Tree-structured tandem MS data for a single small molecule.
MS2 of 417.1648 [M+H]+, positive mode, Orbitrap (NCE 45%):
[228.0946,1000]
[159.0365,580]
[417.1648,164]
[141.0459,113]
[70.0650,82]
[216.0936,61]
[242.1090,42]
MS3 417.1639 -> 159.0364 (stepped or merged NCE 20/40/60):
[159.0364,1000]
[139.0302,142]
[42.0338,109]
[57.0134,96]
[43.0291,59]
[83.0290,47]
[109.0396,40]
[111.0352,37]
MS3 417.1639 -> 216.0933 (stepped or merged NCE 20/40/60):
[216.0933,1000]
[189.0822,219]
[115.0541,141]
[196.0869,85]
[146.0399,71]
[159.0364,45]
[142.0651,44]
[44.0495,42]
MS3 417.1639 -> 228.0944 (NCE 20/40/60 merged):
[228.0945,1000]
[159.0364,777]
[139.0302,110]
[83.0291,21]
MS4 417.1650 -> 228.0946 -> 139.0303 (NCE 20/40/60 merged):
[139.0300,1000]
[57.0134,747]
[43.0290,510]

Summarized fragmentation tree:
C20H20F3N6O+ -(C14H15FN4)-> C6H5F2N2O+
C20H20F3N6O+ -(C8H9F2N3O)-> C12H11FN3+
C20H20F3N6O+ -(C10H8FN3)-> C10H12F2N3O+ -(C4H8FN)-> C6H4FN2O+
Q: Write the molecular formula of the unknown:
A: C20H19F3N6O
Q: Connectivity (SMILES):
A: Cn1cc(C(=O)N2CCN(c3ncnc(-c4ccccc4)c3F)CC2)c(C(F)F)n1
